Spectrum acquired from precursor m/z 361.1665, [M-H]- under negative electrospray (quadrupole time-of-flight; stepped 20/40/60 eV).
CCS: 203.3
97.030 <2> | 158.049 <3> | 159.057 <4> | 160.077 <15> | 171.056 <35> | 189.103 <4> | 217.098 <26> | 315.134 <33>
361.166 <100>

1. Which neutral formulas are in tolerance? C21H30OS2 (-0.1 ppm), C21H22N4O2 (-1.4 ppm), C18H31FO2S2 (-3.2 ppm), C13H23FN6O5 (+6.6 ppm); 64 CHNOPSFCl formulas within 10 ppm
2. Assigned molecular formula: C21H22N4O2
3. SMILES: O=C(c1ccccc1)N1CCN(CCc2nc3ccccc3c(=O)[nH]2)CC1
